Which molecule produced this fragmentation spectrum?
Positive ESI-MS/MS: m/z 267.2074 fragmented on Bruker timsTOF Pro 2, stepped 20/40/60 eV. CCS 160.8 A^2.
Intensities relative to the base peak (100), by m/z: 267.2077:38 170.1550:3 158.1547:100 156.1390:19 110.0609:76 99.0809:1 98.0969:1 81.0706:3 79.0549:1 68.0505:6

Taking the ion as [M+H]+, the neutral mass is 267.2074 - 1.0073 = 266.2001 Da.
Got 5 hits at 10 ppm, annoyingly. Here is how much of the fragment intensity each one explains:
C8H26N8S 0.0 ppm, 1%
C12H27FN2O3 -1.7 ppm, 47%
C15H26N2O2 +2.6 ppm, 97%
C10H27ClN6 +5.8 ppm, 0%
C8H23FN8O +8.4 ppm, 1%
Formula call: C15H26N2O2 | +2.6 ppm | RDBE 4
Product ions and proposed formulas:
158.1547 C9H20NO+, loss of C6H7NO
156.1390 C9H18NO+, loss of C6H9NO
110.0609 C6H8NO+, loss of C9H19NO
68.0505 C4H6N+, loss of C11H21NO2
Fragment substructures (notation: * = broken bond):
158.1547 *N(CCC)CC1CCCCO1
156.1390 *N(CCC)CC1CCCCO1
110.0609 *Cc1c(C)noc1C
Identified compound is [(3,5-dimethyl-1,2-oxazol-4-yl)methyl][(oxan-2-yl)methyl]propylamine; C15H26N2O2; CCCN(Cc1c(C)noc1C)CC1CCCCO1
